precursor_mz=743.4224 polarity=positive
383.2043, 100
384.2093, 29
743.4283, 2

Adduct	[2M+Na]+
Formula	C19H28N4O3
Instrument	Bruker timsTOF Pro 2
Collision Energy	20 eV
Ccs	273.3
